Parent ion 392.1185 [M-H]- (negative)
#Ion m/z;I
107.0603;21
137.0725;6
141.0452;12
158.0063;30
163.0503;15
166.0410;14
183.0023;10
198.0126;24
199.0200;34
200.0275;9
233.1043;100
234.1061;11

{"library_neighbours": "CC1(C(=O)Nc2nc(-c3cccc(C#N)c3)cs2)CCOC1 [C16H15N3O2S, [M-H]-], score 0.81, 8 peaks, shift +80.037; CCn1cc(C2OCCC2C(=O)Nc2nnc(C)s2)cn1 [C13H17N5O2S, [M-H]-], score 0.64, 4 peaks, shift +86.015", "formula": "C20H19N5O2S", "fragments": "198.0126 C10H4N3S-, 158.0063 C9H4NS-, 107.0603 C6H7N2-", "groups": "amide; nitrile; benzene ring; pyrazole; thiazole", "smiles": "CCn1nccc1C1OCCC1C(=O)Nc1nc(-c2ccc(C#N)cc2)cs1", "instrument": "Bruker timsTOF Pro 2", "collision_energy": "60 eV", "ccs": "209.9"}
